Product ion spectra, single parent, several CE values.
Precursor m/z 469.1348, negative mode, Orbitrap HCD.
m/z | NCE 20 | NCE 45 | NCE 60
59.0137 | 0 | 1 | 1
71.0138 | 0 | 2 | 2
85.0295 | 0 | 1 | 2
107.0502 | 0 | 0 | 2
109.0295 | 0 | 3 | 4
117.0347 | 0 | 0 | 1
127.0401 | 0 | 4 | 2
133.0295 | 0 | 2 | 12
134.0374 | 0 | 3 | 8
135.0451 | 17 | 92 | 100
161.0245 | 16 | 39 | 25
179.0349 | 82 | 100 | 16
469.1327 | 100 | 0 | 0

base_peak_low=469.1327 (C21H25O12-); base_peak_high=135.0451 (C8H7O2-)
- Which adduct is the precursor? [M-H]-
- Base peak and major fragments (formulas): 179.0349 C9H7O4-; 161.0245 C9H5O3-; 135.0451 C8H7O2-; 133.0295 C8H5O2-
- What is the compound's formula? C21H26O12
- Class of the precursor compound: Hydroxycinnamic acids and derivatives
- Proposed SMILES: O=C(C=Cc1ccc(O)c(O)c1)OC1C(O)C=CC(OC2OC(CO)C(O)C(O)C2O)C1O
